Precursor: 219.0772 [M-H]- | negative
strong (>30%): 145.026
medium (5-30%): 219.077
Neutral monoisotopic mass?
220.0848
Deduce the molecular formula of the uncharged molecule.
C11H12N2O3
Which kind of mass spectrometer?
Orbitrap ID-X
Energy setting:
NCE 20
